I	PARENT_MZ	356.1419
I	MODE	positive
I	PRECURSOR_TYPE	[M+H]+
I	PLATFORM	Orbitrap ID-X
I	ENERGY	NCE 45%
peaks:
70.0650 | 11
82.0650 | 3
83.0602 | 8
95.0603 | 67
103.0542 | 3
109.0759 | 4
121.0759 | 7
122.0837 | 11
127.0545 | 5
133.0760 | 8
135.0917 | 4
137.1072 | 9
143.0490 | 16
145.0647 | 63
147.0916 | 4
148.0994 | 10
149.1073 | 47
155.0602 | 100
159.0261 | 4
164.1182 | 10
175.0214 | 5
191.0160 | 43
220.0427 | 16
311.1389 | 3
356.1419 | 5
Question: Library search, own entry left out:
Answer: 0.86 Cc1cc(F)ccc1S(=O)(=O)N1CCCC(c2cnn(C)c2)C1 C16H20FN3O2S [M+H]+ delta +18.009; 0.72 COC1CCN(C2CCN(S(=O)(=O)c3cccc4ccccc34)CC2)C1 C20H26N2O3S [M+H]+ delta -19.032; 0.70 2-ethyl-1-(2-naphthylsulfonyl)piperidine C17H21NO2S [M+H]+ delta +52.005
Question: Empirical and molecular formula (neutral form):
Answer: C19H21N3O2S
Question: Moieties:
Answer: sulfonamide, benzene ring, piperidine, pyrazole
Question: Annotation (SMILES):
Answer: Cn1cc(C2CCCN(S(=O)(=O)c3cccc4ccccc34)C2)cn1
